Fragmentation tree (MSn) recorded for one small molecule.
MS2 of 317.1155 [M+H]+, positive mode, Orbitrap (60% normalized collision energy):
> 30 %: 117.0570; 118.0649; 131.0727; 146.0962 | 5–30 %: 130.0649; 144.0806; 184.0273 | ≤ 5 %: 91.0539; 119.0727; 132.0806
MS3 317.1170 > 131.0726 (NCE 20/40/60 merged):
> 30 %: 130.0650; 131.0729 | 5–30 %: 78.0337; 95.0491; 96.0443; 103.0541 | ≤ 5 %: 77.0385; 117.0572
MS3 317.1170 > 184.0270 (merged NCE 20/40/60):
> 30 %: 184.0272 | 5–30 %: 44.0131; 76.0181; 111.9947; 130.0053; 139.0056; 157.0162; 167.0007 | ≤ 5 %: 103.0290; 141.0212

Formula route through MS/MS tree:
C16H18ClN4O+ -(C7H9ClN3O)-> C9H9N+
C16H18ClN4O+ -(C9H11N)-> C7H7ClN3O+
FORMULA	C16H17ClN4O
SMILES	NC(=O)c1cnc(N2CCC(c3ccccn3)CC2)c(Cl)c1
